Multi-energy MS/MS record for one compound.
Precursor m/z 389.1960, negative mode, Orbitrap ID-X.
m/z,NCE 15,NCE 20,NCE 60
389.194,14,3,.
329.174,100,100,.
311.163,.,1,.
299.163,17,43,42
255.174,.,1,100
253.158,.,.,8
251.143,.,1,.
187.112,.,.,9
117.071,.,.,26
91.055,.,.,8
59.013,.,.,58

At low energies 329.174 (C20H25O4-) dominates the spectrum; 255.174 (C18H23O-) does so at high energies.
Question: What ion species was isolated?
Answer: [M-H]-
Question: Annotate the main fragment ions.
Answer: 329.174 C20H25O4-; 299.163 C19H23O3-; 255.174 C18H23O-; 117.071 C9H9-; 59.013 C2H3O2-
Question: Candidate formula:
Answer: C22H30O6
Question: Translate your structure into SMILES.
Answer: CC(=O)OC1C=C(C(=O)O)C2(CO)CCC(C)C(C)(CCc3ccoc3)C2C1
